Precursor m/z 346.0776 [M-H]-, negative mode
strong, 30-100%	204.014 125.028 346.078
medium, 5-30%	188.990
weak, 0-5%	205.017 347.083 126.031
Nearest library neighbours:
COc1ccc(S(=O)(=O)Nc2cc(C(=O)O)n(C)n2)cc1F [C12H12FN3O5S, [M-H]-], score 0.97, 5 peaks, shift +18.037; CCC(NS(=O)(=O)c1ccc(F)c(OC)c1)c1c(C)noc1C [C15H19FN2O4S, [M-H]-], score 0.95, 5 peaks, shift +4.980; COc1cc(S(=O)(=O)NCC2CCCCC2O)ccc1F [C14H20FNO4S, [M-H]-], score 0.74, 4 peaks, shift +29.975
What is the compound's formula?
C14H18FNO6S
Major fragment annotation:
204.014 C7H7FNO3S-; 188.990 C6H4FNO3S-
Propose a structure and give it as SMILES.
COc1ccc(S(=O)(=O)NCC2(C(=O)O)CCOCC2)cc1F
Which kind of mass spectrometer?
Bruker timsTOF Pro 2
Which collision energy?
stepped 20/40/60 eV
CCS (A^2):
174.4
